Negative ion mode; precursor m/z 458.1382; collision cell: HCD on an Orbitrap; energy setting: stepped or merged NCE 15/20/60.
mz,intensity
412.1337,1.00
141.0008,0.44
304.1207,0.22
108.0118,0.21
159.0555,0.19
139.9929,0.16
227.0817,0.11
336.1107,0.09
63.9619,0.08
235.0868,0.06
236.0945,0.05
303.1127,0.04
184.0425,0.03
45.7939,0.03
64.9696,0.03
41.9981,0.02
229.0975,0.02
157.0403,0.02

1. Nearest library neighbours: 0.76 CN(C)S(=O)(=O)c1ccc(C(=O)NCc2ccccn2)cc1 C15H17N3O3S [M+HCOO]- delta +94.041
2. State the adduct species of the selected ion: [M+HCOO]-
3. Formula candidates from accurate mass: C16H23F4N3O3S (+0.9 ppm), C13H24F5N3O4S (-1.9 ppm), C21H26ClF2NOS (+2.0 ppm), C21H23N3O4S (-2.3 ppm); 81 CHNOPSFCl formulas within 5 ppm
4. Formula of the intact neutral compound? C21H23N3O4S
5. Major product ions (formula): 412.1337 C21H22N3O4S-; 141.0008 C6H5O2S-; 108.0118 C2H6NO2S-
6. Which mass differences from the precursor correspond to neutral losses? CH2O2 (formic acid from the adduct) to 412.1337
7. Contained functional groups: amide; sulfonamide; benzene ring
8. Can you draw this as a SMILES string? CN(C)S(=O)(=O)c1ccc(C(=O)Nc2ccc3c(c2)N(C(=O)C2CC2)CC3)cc1
